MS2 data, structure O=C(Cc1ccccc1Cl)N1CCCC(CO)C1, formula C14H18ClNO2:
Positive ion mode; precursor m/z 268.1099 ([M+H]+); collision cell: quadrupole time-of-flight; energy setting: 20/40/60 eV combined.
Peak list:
70.0651 / 3 (C4H8N+)
89.0387 / 14 (C7H5+)
90.0461 / 5 (C7H6+)
98.0967 / 23 (C6H12N+)
98.9999 / 7
116.1073 / 75 (C6H14NO+)
125.0157 / 100 (C7H6Cl+)
250.0988 / 2 (C14H17ClNO+)
268.1104 / 58 (C14H19ClNO2+)
Collision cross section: 156.8
